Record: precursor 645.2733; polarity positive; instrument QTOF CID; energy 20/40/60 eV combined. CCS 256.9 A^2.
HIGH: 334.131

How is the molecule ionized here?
[2M+Na]+
Assigned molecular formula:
C13H21N5O2S
